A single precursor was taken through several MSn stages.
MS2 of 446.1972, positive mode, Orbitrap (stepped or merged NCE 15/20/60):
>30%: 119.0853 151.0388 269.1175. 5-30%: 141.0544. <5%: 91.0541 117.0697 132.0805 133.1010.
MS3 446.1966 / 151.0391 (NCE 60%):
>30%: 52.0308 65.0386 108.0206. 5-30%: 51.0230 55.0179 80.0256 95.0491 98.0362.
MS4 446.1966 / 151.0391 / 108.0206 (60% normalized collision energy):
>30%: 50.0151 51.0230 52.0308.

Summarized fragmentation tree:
C27H28NO5+, minus C19H21NO2 gives C8H7O3+, minus C2H3O gives C6H4O2+
1. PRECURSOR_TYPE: [M+H]+
2. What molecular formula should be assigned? C27H27NO5
3. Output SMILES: COc1ccc(C(=O)NC2(C(=O)O)Cc3ccccc3C2)cc1OCCc1cccc(C)c1
